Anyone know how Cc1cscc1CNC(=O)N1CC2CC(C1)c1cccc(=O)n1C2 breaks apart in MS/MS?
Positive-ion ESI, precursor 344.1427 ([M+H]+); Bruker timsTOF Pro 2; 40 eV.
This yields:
strong (>30%): 111.027 [C6H7S+]
medium (5-30%): 160.076 [C10H10NO+] 217.098 [C12H13N2O2+]
weak (<5%): 146.060 [C9H8NO+] 148.076 [C9H10NO+] 172.077 [C11H10NO+] 189.102 [C11H13N2O+] 191.119 [C11H15N2O+]
